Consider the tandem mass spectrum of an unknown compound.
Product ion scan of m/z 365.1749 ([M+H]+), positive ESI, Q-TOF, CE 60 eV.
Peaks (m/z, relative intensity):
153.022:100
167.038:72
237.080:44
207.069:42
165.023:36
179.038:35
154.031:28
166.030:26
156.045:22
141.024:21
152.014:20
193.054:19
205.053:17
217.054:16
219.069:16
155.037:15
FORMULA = C18H25ClN4O2
SMILES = N(Cc1nc(CCC)no1)c1cc(Cl)ccc1N1CCC(CO)CC1
